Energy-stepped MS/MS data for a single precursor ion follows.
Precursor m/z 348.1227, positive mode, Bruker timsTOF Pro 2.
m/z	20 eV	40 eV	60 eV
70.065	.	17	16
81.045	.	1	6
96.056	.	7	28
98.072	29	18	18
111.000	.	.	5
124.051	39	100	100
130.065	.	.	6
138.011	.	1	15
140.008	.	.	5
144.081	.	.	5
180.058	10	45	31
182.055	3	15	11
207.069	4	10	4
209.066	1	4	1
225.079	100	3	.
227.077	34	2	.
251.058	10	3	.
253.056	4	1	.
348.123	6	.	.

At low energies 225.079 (C11H14ClN2O+) dominates the spectrum; 124.051 (C5H6N3O+) does so at high energies.
1. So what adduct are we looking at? [M+H]+
2. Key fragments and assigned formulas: 225.079 C11H14ClN2O+; 180.058 C10H11ClN+; 138.011 C7H5ClN+; 124.051 C5H6N3O+; 98.072 C4H8N3+; 96.056 C4H6N3+; 70.065 C4H8N+
3. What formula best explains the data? C16H18ClN5O2
4. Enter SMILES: c1(Cl)ccccc1N1CCCC(NC(=O)Nc2ccn(C)n2)C1=O
